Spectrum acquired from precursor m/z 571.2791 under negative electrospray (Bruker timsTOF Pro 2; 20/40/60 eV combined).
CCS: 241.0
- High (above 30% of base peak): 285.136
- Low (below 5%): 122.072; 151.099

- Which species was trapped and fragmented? [2M-H]-
- Monoisotopic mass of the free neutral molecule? 286.1430
- Which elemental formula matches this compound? C15H18N4O2
- Peak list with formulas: 285.136 C15H17N4O2-
- Resolved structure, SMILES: Cc1nc(C2CCN(C(=O)c3ccc(C)c(O)c3)C2)n[nH]1
- Name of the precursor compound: 2-methyl-5-[3-(5-methyl-1H-1,2,4-triazol-3-yl)pyrrolidine-1-carbonyl]phenol
